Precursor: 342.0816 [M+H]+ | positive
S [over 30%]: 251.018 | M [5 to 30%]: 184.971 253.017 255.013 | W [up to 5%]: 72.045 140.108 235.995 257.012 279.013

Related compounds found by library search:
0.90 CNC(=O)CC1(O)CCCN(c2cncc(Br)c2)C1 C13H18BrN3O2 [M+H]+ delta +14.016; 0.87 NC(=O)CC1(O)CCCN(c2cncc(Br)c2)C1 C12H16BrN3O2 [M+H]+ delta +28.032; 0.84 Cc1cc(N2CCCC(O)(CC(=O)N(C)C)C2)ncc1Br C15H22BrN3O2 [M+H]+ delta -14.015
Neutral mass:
341.0739
Formula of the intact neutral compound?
C14H20BrN3O2
Fragmentation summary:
255.013 C10H12BrN2O+; 251.018 C11H12BrN2+; 184.971 C6H6BrN2+; 72.045 C3H6NO+
Putative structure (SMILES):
CN(C)C(=O)CC1(O)CCCN(c2cncc(Br)c2)C1
What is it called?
2-[1-(5-bromopyridin-3-yl)-3-hydroxypiperidin-3-yl]-N,N-dimethylacetamide
Instrument:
Bruker timsTOF Pro 2
Which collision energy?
40 eV
CCS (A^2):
172.8
